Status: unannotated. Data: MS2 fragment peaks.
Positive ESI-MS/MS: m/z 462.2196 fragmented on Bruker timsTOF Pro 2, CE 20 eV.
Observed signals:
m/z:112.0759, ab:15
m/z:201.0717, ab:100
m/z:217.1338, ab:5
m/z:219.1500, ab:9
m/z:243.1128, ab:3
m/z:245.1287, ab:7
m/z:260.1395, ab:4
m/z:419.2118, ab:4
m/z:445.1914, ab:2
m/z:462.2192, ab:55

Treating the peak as [M+H]+ leaves a neutral of 462.2196 - 1.0073 = 461.2123 Da.
Of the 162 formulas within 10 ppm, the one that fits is C27H28FN3O3 (+1.9 ppm, RDBE 15).
Formulas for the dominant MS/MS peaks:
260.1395 C14H18N3O2+, loss of C13H11FO
245.1287 C14H17N2O2+, loss of C13H12FNO
217.1338 C13H17N2O+, loss of C14H12FNO2
201.0717 C13H10FO+, loss of C14H19N3O2
112.0759 C6H10NO+, loss of C21H19FN2O2
Structure: O=C(NCc1ccccc1)C1CCN(C(=O)NCc2ccccc2Oc2ccc(F)cc2)CC1 (C27H28FN3O3).
